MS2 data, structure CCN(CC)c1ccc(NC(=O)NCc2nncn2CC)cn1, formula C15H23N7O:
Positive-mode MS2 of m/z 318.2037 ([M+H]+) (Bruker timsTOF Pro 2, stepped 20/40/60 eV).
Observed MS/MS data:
98.072 / 0.10 | 127.098 / 0.29 | 135.043 / 0.13 | 136.051 / 0.24 | 148.051 / 0.28 | 163.074 / 0.09 | 164.082 / 0.33 | 192.114 / 1.00
Collision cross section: 182.9
